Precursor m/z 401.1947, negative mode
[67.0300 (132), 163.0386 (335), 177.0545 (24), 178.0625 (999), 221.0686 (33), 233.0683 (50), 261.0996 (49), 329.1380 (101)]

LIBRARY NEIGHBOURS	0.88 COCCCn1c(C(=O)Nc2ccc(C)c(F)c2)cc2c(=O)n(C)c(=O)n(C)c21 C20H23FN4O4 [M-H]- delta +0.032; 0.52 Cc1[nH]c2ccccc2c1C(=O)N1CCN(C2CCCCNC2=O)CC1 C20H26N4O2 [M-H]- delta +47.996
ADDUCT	[M-H]-
FORMULA	C19H26N6O4
FRAGMENTS	329.1380 C15H17N6O3-, 261.0996 C12H13N4O3-, 233.0683 C10H9N4O3-, 221.0686 C9H9N4O3-, 178.0625 C8H8N3O2-, 67.0300 C3H3N2-
GROUPS	amide, methoxy, imidazole, pyrimidine
SMILES	O=C(NCCCn1ccnc1)c1cc2c(=O)n(C)c(=O)n(C)c2n1CCCOC
INSTRUMENT	Orbitrap ID-X
COLLISION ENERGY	60% (normalized)
